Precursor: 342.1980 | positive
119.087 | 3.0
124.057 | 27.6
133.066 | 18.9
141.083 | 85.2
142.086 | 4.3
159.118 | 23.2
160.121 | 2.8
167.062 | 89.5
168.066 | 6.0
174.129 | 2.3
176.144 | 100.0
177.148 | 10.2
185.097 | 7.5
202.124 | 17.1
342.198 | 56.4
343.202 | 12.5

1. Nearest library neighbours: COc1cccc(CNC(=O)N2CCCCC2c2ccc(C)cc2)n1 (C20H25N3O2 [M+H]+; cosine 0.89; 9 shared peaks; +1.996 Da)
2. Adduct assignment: [M+H]+
3. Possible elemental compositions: C20H24FN3O (+1.1 ppm), C10H25F2N9S (-4.2 ppm), C14H26F3N3O3 (-5.6 ppm); 30 CHNOPSFCl formulas within 10 ppm
4. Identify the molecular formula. C20H24FN3O
5. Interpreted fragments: 202.124 C13H16NO+, 185.097 C13H13O+, 167.062 C8H8FN2O+, 141.083 C7H10FN2+, 124.057 C7H7FN+
6. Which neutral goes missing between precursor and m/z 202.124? C7H9FN2
7. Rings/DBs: 10
8. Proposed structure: Cc1cccc(C)c1C1CCCN1C(=O)NC(C)c1ncccc1F
9. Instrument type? Bruker timsTOF Pro 2
10. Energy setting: 20 eV
11. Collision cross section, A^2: 177.5
